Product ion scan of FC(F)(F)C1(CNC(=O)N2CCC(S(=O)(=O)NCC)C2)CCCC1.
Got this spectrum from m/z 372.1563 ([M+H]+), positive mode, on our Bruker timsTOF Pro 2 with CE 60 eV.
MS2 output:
strong (>30%): 70.0660 98.0969 109.0454 111.0607
medium (5-30%): 68.0500 85.0441 86.0607 91.0547 96.0448 131.0667 134.0263 141.1027
weak (<5%): 83.0304 95.0301 103.0361 179.0862
Ion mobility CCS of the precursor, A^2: 178.7
